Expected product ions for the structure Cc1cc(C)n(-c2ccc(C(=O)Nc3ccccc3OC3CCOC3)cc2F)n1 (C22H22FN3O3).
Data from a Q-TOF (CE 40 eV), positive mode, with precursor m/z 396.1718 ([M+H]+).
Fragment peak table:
BIG PEAKS (>30%): [217.0780]
MID-SIZE PEAKS (5-30%): [189.0824, 190.0901, 326.1303]
SMALL PEAKS (<5%): [297.1276, 308.1198]
CCS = 186.0
